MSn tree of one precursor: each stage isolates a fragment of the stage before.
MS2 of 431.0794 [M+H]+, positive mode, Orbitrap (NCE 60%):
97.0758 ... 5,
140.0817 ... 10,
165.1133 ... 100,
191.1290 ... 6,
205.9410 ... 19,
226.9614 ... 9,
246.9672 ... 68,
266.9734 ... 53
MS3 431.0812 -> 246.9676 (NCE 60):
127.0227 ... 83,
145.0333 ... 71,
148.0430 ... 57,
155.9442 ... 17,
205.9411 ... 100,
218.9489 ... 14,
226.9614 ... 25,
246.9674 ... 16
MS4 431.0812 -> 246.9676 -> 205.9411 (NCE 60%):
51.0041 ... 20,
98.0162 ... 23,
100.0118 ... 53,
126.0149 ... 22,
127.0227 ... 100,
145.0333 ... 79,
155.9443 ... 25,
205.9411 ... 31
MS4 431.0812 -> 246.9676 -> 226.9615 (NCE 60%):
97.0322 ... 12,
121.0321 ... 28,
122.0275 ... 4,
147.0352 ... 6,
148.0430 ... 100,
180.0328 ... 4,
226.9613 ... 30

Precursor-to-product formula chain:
C16H19BrF3N6+ -(C8H13FN4)-> C8H6BrF2N2+ -(C2H3N)-> C6H3BrF2N+
C16H19BrF3N6+ -(C8H13FN4)-> C8H6BrF2N2+ -(FH)-> C8H5BrFN2+
Formula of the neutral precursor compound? C16H18BrF3N6
Which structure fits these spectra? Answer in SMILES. C1CN(c2ncc(Br)cc2C(F)(F)F)CCN1c1nccc(N(C)C)n1
